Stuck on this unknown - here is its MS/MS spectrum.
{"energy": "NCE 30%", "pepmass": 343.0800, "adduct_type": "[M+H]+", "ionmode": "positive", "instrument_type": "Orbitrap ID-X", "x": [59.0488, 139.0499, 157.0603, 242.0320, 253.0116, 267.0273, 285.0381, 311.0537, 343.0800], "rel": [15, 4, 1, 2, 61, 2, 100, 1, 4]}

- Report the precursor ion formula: C13H16ClN4O5+
- Assign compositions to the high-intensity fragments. 285.0381 C10H10ClN4O4+, 253.0116 C9H6ClN4O3+, 139.0499 C6H7N2O2+, 59.0488 C3H7O+
- Give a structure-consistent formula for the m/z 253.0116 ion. C9H6ClN4O3+
- Lost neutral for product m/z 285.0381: C3H6O
- Identify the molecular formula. C13H15ClN4O5
- Equivalents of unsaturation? 8
- Assigned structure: COCCOc1cnn(-c2nc(OC)cc(OC)n2)c(=O)c1Cl
